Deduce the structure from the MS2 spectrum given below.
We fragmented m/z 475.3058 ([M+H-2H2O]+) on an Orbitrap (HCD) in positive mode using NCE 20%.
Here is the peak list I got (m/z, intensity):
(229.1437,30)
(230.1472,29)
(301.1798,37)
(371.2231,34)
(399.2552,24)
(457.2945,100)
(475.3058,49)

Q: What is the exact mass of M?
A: 510.3193
Q: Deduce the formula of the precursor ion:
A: C28H43O6+
Q: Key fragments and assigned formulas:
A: 457.2945 C28H41O5+, 399.2552 C25H35O4+, 371.2231 C23H31O4+, 301.1798 C19H25O3+, 229.1437 C12H21O4+
Q: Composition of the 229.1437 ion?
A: C12H21O4+
Q: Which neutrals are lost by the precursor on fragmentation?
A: H2O (water) to 457.2945
Q: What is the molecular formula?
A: C28H46O8
Q: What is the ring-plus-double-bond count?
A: 6
Q: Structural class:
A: Bile acids, alcohols and derivatives
Q: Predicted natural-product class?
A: Terpenoids / Steroids / Ecdysteroids
Q: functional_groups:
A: ketone; alcohol; steroid-type tetracycle
Q: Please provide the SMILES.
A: CC(CC(O)C(C)(O)C1CCC2(O)C3=CC(=O)C4CC(O)C(O)CC4(C)C3CCC12C)C(C)(O)CO
